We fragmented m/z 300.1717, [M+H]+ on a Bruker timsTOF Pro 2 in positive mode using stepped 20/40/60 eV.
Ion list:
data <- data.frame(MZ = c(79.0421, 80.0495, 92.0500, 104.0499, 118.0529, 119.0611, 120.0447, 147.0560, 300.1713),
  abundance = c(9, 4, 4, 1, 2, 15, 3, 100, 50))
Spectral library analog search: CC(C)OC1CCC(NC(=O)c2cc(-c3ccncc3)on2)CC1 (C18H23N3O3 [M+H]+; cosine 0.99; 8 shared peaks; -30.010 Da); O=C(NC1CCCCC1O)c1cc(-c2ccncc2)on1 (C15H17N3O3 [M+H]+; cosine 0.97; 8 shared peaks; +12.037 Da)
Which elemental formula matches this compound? C17H21N3O2
Determine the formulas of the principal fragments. 147.0560 C8H7N2O+, 119.0611 C7H7N2+, 92.0500 C6H6N+, 80.0495 C5H6N+, 79.0421 C5H5N+
SMILES: CC1(C)CCCCC1NC(=O)c1cc(-c2ccncc2)on1
Proposed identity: N-(2,2-dimethylcyclohexyl)-5-(pyridin-4-yl)-1,2-oxazole-3-carboxamide
